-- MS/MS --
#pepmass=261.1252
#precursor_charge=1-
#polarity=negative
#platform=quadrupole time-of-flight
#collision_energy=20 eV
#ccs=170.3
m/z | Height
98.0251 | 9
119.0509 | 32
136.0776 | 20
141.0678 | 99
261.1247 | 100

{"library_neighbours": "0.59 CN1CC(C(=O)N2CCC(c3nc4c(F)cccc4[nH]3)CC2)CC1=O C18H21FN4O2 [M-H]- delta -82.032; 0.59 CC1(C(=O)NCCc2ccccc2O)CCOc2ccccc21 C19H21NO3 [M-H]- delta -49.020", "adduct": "[M-H]-", "candidate_formulas": "C11H19FN2O4 (-1.6 ppm), C14H18N2O3 (+2.8 ppm), C12H20F2N2S (+3.6 ppm), C9H19ClN6O (+6.1 ppm), C8H19N6O2P (+6.7 ppm); 13 CHNOPSFCl formulas within 10 ppm", "formula": "C14H18N2O3", "fragments": "141.0678 C6H9N2O2-, 136.0776 C8H10NO-, 119.0509 C8H7O-, 98.0251 C4H4NO2-", "smiles": "CN1CC(C(=O)NCCc2ccccc2O)CC1=O"}
